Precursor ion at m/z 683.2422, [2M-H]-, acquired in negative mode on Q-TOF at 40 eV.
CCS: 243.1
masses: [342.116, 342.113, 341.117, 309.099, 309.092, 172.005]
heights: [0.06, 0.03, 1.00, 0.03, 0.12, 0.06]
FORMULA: C15H22N2O5S
SMILES: COc1cncc(S(=O)(=O)N2CCCCC2CCCC(=O)O)c1
